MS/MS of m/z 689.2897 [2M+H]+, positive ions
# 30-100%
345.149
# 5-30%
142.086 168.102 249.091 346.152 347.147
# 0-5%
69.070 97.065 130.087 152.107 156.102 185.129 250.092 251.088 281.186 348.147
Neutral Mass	344.1406
Formula	C15H24N2O5S
Fragments	130.087 C6H12NO2+
Rdbe	5
Smiles	O=C(O)C1CCCN(S(=O)(=O)C2CN(C(=O)C3CCCC3)C2)C1
Instrument	Bruker timsTOF Pro 2
Collision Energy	20/40/60 eV combined
Ccs	255.9
